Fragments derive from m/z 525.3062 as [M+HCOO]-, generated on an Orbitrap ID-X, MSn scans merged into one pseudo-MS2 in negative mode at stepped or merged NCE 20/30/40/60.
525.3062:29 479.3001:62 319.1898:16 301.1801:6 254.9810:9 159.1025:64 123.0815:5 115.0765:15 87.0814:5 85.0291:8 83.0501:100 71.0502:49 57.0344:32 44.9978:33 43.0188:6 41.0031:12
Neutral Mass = 480.3087
Formula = C27H44O7
Precursor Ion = C28H45O9-
Class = Bile acids, alcohols and derivatives
Np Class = Terpenoids / Steroids
Name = 20-HYDROXYECDYSONE
Smiles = CC(C)(O)CCC(O)C(C)(O)C1CCC2(O)C3=CC(=O)C4CC(O)C(O)CC4(C)C3CCC12C
Reported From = Rhaponticum carthamoides, Ajuga reptans, Rhaponticum integrifolium and others
